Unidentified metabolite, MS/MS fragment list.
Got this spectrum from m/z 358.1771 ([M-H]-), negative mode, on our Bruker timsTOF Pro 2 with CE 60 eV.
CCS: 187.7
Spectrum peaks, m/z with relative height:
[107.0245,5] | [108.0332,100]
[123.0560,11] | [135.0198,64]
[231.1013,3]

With [M-H]- as the ion type, we get M = 358.1771 + 1.0073 = 359.1844.
Of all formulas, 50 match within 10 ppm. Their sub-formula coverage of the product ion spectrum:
C19H25N3O4 -0.4 ppm, 100%
C14H26ClN7O2 +2.0 ppm, 100%
C13H26N7O3P +2.5 ppm, 100%
C12H22FN9O3 +3.9 ppm, 100%
C15H21N9O2 +7.1 ppm, 100%
C19H25N3O4 or C15H21N9O2? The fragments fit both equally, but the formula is C19H25N3O4 (-0.4 ppm, RDBE 9).
Annotated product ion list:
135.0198 C6H3N2O2-, loss of C13H21NO2
123.0560 C6H7N2O-, loss of C13H17NO3
108.0332 C5H4N2O-, loss of C14H20NO3
107.0245 C5H3N2O-, loss of C14H21NO3
Substructures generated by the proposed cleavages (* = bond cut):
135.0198 *Oc1ccc(NC(*)=O)cn1
123.0560 *Nc1ccc(OC)nc1
108.0332 *Nc1ccc(O*)nc1
107.0245 *Nc1ccc(O*)nc1
It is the C19H25N3O4 compound drawn as COc1ccc(NC(=O)C2CC3CCC2N3C(=O)C2CCOCC2)cn1.
